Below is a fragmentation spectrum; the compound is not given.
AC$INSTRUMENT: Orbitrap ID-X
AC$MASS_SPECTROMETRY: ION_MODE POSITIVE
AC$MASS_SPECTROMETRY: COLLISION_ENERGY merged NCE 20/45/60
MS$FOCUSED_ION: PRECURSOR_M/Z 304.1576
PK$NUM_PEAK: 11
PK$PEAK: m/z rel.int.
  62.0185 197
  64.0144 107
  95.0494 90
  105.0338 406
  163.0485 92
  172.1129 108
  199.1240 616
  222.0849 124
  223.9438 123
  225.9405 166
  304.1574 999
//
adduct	[M]+
neutral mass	304.1576
precursor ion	C20H20N2O+
formula	C20H20N2O
groups	amide, benzene ring, indole
smiles	Cc1c(C)n2c3c(cc(NC(=O)c4ccccc4)cc13)CCC2
